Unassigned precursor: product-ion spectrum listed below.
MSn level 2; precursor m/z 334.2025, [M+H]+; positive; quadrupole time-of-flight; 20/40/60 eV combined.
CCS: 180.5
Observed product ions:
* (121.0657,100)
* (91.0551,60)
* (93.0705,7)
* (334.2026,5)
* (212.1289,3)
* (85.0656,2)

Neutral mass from [M+H]+: 334.2025 - 1.0073 = 333.1952 Da.
Taking C19H27NO4 from the 21 candidates at 10 ppm (+3.6 ppm error, RDBE 7).
Interpretation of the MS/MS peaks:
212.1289 C11H18NO3+, loss of C8H10O
121.0657 C8H9O+, loss of C11H19NO3
93.0705 C7H9+, loss of C12H19NO4
91.0551 C7H7+, loss of C12H21NO4; benzyl/tropylium
Explained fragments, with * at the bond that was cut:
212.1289 *OC1CCN(C(=O)C2OCCC2C)CC1
121.0657 *Cc1ccccc1OC
93.0705 *Cc1ccccc1*
91.0551 *Cc1ccccc1*
Output: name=4-[(2-methoxyphenyl)methoxy]-1-[(2S,3R)-3-methyloxolane-2-carbonyl]piperidine; formula=C19H27NO4; smiles=COc1ccccc1COC1CCN(C(=O)C2OCCC2C)CC1
